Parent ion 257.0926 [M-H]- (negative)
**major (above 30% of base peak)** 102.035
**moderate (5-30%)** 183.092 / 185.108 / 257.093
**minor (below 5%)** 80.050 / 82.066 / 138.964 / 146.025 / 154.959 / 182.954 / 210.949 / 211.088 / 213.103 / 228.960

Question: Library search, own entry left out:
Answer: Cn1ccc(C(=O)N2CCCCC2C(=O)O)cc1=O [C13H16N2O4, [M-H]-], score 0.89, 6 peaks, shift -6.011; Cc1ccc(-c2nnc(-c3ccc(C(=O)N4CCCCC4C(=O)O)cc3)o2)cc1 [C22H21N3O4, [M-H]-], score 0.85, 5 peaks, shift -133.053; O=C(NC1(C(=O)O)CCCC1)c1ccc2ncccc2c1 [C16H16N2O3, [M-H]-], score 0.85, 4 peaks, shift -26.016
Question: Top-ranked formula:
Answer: C14H14N2O3
Question: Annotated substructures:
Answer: carboxylic acid; amide; nitrile; benzene ring; piperidine
Question: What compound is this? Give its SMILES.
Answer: N#Cc1ccc(C(=O)N2CCCCC2C(=O)O)cc1
Question: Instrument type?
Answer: Orbitrap ID-X
Question: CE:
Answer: merged NCE 20/30/60
